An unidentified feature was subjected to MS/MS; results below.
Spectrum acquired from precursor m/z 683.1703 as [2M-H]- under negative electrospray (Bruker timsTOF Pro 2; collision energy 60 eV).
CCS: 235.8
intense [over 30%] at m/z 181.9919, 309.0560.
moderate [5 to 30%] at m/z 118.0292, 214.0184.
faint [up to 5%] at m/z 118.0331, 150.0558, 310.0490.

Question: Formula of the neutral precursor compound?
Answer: C14H18N2O6S
Question: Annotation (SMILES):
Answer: COC(=O)Nc1ccc(S(=O)(=O)N2CCCCC2C(=O)O)cc1
